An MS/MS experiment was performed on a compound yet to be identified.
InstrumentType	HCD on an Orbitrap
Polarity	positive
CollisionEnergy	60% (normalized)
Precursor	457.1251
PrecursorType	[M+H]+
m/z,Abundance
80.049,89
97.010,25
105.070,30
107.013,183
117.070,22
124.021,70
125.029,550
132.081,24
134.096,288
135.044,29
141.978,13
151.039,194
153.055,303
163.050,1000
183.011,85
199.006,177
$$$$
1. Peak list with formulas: 199.006 C8H7O4S+, 183.011 C8H7O3S+, 134.096 C9H12N+, 125.029 C6H7NS+, 107.013 C6H3O2+
2. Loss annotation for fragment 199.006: C15H18N2S
3. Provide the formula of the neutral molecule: C23H24N2O4S2
4. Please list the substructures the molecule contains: tertiary amine; sulfonamide; benzene ring; thiophene
5. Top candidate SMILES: O=S(=O)(NCC(c1ccsc1)N1CCc2ccccc2C1)c1ccc2c(c1)OCCO2
